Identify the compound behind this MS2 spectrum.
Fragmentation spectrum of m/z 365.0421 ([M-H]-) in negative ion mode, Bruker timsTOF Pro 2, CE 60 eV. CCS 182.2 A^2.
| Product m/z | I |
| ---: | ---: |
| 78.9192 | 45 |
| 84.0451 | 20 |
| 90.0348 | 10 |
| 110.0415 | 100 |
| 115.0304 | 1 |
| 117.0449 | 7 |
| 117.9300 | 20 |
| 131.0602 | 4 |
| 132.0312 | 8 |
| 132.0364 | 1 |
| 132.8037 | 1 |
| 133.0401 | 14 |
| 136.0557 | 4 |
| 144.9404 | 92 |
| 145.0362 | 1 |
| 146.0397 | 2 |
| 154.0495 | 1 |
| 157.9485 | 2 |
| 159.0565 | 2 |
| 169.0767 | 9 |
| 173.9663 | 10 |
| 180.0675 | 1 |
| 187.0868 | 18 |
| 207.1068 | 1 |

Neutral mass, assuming [M-H]-: 365.0421 + 1.0073 = 366.0494 Da.
The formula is C15H16BrFN4O (+0.6 ppm, RDBE 9).
The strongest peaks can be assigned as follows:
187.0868 C11H11N2O-, loss of C4H4BrFN2
144.9404 C3H2BrN2-, loss of C12H13FN2O
133.0401 C7H5N2O-, loss of C8H10BrFN2
110.0415 C6H5FN-, loss of C9H10BrN3O
90.0348 C6H4N-, loss of C9H11BrFN3O
84.0451 C4H6NO-, loss of C11H9BrFN3
78.9192 Br-, loss of C15H15FN4O; bromide
Each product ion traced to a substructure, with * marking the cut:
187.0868 *NC(=O)C1CCN(c2ccccc2*)C1
144.9404 *c1[nH]ncc1Br
110.0415 *N(*)c1ccccc1F
Match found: C15H16BrFN4O / c1cccc(N2CCC(C(=O)NCc3[nH]ncc3Br)C2)c1F
